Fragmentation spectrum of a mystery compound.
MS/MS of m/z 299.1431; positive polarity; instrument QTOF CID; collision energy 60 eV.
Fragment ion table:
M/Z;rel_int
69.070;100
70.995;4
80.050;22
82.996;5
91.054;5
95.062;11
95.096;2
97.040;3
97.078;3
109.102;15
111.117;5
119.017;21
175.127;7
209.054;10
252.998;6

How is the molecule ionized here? [M+H]+. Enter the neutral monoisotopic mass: 298.1351. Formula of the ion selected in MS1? C14H23N2O3S+. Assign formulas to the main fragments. 119.017 C4H7O2S+, 109.102 C8H13+, 95.062 C5H7N2+, 82.996 C4H3S+, 69.070 C5H9+. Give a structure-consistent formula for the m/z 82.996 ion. C4H3S+. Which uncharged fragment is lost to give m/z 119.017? C10H16N2O. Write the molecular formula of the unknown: C14H22N2O3S. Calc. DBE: 5. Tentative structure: CC1CC(C)CC(c2nc(C3CCS(=O)(=O)C3)no2)C1. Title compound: 3-[5-(3,5-dimethylcyclohexyl)-1,2,4-oxadiazol-3-yl]-1lambda6-thiolane-1,1-dione.
